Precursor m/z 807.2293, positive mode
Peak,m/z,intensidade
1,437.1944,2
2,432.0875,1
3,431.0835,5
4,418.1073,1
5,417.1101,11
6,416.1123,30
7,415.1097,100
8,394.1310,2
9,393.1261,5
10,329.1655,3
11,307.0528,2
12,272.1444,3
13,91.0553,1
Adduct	[2M+Na]+
Neutral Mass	392.1195
Formula	C22H20N2O3S
Rdbe	14
Smiles	O=C(CNS(=O)(=O)Cc1ccccc1)Nc1ccc2c(c1)Cc1ccccc1-2
Name	N-(9H-fluoren-2-yl)-2-(phenylmethanesulfonamido)acetamide
Instrument	Bruker timsTOF Pro 2
Collision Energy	stepped 20/40/60 eV
Ccs	279.2
